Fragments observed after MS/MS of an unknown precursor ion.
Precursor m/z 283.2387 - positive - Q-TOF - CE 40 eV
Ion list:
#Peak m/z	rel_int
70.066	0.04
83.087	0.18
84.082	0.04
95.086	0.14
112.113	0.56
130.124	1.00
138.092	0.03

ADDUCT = [M+H]+
NEUTRAL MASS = 282.2307
FRAGMENTS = 130.124 C7H16NO+, 112.113 C7H14N+, 95.086 C7H11+, 84.082 C5H10N+, 83.087 C6H11+, 70.066 C4H8N+
FORMULA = C16H30N2O2
RDBE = 3
GROUPS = alcohol; urea
SMILES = O=C(NCC1CCCCCC1)N1CCCC(CO)CC1
NAME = N-(cycloheptylmethyl)-4-(hydroxymethyl)azepane-1-carboxamide
